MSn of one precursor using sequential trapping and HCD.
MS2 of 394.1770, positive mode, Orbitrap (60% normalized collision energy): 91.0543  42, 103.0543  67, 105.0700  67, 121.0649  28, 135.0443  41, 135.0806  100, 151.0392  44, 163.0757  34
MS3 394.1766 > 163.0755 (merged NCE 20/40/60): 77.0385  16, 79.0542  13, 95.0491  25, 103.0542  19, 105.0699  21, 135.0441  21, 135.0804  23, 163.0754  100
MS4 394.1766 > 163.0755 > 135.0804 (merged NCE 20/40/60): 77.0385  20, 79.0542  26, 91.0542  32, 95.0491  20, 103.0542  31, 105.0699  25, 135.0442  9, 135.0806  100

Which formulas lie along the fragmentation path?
C22H24N3O4+ -(C12H13N3O2)-> C10H11O2+ -(CO)-> C9H11O+
- So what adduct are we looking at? [M+H]+
- Deduce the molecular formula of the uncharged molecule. C22H23N3O4
- Propose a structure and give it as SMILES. C=CCOc1cc(OC)ccc1C(=O)NC(C)c1nc(Cc2ccccc2)no1
